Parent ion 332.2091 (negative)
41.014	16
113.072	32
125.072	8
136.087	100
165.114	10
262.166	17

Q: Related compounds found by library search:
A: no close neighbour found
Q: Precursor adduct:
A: [M-H]-
Q: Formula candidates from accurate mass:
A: C17H27N5O2 (-0.3 ppm), C17H35NOS2 (+1.1 ppm), C12H28ClN9 (+2.3 ppm), C14H28FN5O3 (-3.7 ppm); 6 CHNOPSFCl formulas within 5 ppm
Q: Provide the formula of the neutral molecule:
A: C17H27N5O2
Q: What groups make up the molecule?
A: amide; pyrrolidine
Q: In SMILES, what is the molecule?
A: N1(C(=O)CCC)CCCC1C(=O)NCc1nnc2n1CCCCC2
Q: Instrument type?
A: Orbitrap ID-X
Q: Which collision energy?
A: NCE 60
